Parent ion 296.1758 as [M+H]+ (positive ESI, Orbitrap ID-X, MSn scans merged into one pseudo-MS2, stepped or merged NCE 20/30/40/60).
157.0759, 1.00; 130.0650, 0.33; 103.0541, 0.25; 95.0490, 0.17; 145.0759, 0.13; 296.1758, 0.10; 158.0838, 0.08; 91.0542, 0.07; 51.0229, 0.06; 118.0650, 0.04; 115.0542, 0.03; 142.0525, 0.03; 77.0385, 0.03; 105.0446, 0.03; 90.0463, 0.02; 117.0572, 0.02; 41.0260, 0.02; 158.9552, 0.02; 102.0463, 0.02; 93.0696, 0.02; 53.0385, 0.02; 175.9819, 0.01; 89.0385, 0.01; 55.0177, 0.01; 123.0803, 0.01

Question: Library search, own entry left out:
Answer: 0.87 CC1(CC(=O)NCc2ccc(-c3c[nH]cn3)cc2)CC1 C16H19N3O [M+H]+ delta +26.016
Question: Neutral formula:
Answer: C18H21N3O
Question: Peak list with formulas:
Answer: 158.0838 C10H10N2+; 157.0759 C10H9N2+; 145.0759 C9H9N2+; 130.0650 C9H8N+; 103.0541 C8H7+; 95.0490 C6H7O+; 91.0542 C7H7+; 51.0229 C4H3+
Question: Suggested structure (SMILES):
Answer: O=C(NCc1ccc(-c2cnc[nH]2)cc1)C1CC12CCCC2
